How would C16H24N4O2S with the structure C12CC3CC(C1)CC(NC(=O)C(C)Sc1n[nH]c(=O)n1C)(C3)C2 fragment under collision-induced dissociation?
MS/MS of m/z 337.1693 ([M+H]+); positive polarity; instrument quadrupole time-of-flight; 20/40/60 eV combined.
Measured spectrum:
79.0547:7[C6H7+] 93.0695:10[C7H9+] 107.0851:5[C8H11+] 135.1174:100[C10H15+] 158.0367:2[C5H8N3OS+] 186.0371:4 337.1719:33[C16H25N4O2S+]
Ion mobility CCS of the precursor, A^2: 185.6
